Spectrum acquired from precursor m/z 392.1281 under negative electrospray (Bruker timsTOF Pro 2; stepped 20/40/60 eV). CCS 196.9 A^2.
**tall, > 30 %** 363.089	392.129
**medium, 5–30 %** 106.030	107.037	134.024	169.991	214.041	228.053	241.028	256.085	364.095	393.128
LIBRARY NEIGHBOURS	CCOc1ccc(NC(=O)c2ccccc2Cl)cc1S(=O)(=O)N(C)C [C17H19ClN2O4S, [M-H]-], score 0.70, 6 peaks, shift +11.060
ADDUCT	[M-H]-
CANDIDATE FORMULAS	C18H23N3O5S (-1.2 ppm), C11H20F5N7OS (-4.2 ppm), C19H21F2N3O2S (+7.9 ppm), C14H29Cl2NO7 (+8.3 ppm), C15H27N3O5S2 (-9.8 ppm); 132 CHNOPSFCl formulas within 10 ppm
FORMULA	C18H23N3O5S
FRAGMENTS	364.095 C16H18N3O5S-, 363.089 C16H17N3O5S-, 241.028 C9H9N2O4S-
GROUPS	amide; sulfonamide; benzene ring; pyridine
SMILES	CCOc1ccc(NC(=O)c2cccnc2OCC)cc1S(=O)(=O)N(C)C
